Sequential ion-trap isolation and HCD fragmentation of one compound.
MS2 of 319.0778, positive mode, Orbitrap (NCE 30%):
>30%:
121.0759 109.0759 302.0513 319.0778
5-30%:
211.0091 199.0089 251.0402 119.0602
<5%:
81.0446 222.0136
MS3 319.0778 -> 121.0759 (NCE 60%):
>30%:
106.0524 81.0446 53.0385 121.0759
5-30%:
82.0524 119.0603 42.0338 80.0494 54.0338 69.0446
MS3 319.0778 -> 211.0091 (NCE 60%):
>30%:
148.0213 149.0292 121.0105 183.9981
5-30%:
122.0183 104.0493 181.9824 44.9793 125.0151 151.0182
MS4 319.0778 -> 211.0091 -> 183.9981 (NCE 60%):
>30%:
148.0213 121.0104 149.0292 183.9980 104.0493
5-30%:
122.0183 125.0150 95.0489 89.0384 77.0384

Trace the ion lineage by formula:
C15H16ClN4S+ -(C8H7ClN2S)-> C7H9N2+
C15H16ClN4S+ -(C6H8N2)-> C9H8ClN2S+ -(CHN)-> C8H7ClNS+
Q: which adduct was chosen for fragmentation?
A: [M+H]+
Q: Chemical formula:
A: C15H15ClN4S
Q: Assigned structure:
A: Cc1ccc(Cl)c2sc(N3CC(Cn4ccnc4)C3)nc12
